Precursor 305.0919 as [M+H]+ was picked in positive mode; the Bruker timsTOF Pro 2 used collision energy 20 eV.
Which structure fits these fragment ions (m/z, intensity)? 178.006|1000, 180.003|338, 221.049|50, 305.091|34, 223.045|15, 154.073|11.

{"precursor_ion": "C13H14ClN6O+", "formula": "C13H13ClN6O", "rdbe": "10", "name": "6-chloro-N-[1-(1-methyl-1H-1,2,3,4-tetrazol-5-yl)ethyl]-1H-indole-2-carboxamide", "smiles": "CC(NC(=O)c1cc2ccc(Cl)cc2[nH]1)c1nnnn1C"}
